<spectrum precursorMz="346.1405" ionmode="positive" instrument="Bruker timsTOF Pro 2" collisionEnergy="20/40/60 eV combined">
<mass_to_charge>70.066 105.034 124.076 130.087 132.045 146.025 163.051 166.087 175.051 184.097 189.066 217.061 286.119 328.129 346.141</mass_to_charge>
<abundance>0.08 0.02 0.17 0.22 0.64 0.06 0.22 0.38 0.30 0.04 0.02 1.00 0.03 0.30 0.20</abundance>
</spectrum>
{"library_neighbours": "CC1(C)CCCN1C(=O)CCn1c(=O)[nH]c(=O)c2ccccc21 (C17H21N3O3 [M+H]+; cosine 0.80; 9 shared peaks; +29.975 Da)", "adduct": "[M+H]+", "candidate_formulas": "C17H19N3O5 (+2.2 ppm), C12H20ClF4N5 (-3.2 ppm), C16H20N5O2P (-6.5 ppm); 65 CHNOPSFCl formulas within 10 ppm", "formula": "C17H19N3O5", "precursor_ion": "C17H20N3O5+", "fragments": "328.129 C17H18N3O4+, 217.061 C11H9N2O3+, 175.051 C9H7N2O2+, 166.087 C9H12NO2+, 132.045 C8H6NO+", "groups": "carboxylic acid; amide; benzene ring; pyrrolidine; pyrimidine", "smiles": "O=C(O)CC1CCCN1C(=O)CCn1c(=O)[nH]c(=O)c2ccccc21"}
